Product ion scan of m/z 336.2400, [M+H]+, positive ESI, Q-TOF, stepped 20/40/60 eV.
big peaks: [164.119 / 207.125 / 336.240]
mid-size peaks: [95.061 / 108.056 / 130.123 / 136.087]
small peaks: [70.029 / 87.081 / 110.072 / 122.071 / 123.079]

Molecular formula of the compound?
C17H29N5O2
Compound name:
2-ethyl-2-methyl-N-[1-(1-methyl-1H-pyrazol-4-yl)piperidin-3-yl]morpholine-4-carboxamide
Deduced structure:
CCC1(C)CN(C(=O)NC2CCCN(c3cnn(C)c3)C2)CCO1
